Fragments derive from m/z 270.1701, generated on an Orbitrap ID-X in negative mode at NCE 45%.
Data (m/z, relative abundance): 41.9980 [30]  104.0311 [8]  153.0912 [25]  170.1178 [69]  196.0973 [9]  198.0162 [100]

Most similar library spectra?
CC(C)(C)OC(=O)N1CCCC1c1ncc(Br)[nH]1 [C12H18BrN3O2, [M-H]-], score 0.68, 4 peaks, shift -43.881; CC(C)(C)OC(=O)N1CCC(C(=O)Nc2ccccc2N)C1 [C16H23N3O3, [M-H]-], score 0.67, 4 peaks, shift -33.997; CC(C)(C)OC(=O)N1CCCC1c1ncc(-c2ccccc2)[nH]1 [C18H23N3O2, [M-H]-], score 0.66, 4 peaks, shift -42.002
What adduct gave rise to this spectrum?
[M-H]-
So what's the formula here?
C14H25NO4
Losses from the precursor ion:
C5H8O2 (a Boc group, as isobutene + CO2) to 170.1178
Candidate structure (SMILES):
C1CC(C(C)NC(=O)OC(C)(C)C)CCC1C(=O)O
